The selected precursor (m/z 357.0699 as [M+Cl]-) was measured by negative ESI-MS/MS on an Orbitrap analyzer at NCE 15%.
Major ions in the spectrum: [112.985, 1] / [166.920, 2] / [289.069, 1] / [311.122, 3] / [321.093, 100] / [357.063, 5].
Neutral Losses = ClH (hydrogen chloride) to 321.093
Formula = C16H14N6S
Smiles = c1cnc2ncnc(NCC(c3ccsc3)n3cccn3)c2c1
